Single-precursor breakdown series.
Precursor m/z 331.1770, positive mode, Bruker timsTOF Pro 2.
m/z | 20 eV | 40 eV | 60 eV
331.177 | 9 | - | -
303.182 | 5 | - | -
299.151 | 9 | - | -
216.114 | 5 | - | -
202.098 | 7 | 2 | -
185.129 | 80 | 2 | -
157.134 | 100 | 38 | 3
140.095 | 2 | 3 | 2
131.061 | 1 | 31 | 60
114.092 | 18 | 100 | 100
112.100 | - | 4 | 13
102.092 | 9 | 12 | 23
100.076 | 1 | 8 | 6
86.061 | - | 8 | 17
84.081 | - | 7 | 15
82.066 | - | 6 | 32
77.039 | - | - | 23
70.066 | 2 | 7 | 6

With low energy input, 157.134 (C8H17N2O+) is the prominent product ion; with high energy input, 114.092 (C6H12NO+) is.
How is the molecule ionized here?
[M+H]+
Main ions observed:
185.129 C9H17N2O2+, 157.134 C8H17N2O+, 131.061 C8H7N2+, 114.092 C6H12NO+, 112.100 C6H12N2+, 102.092 C5H12NO+, 86.061 C4H8NO+, 84.081 C5H10N+
Which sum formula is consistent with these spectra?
C17H22N4O3
What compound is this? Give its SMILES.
COCCN1CCCN(Cc2nc(-c3ccccc3)no2)CC1=O
